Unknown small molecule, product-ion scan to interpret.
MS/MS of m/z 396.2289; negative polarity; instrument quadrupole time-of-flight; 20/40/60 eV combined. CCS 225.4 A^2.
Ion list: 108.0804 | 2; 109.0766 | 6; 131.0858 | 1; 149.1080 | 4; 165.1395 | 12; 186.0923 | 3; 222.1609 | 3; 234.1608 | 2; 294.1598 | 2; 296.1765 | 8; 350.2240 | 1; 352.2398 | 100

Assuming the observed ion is [M-H]-, M is 396.2289 + 1.0073 = 397.2362 Da.
Only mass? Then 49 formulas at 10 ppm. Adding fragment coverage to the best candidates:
C13H29F2N9O3 +0.1 ppm, 94%
C23H31N3O3 -0.9 ppm, 99%
C17H32N7O2P +1.7 ppm, 99%
C16H28FN9O2 +3.0 ppm, 99%
Parsimony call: C23H31N3O3 (-0.9 ppm, RDBE 10) beats C17H32N7O2P, which covers the fragments equally but needs more heteroatom kinds.
Fragment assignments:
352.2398 C22H30N3O-, loss of carbon dioxide (CO2)
296.1765 C18H22N3O-, loss of C5H8O2
165.1395 C10H17N2-, loss of C13H13NO3
149.1080 C9H13N2-, loss of C14H17NO3
109.0766 C6H9N2-, loss of C17H21NO3
Taken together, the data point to 1-[1-tert-butyl-5-(propan-2-yl)-1H-pyrazole-3-carbonyl]-4-phenylpiperidine-4-carboxylic acid (C23H31N3O3; CC(C)c1cc(C(=O)N2CCC(C(=O)O)(c3ccccc3)CC2)nn1C(C)(C)C).
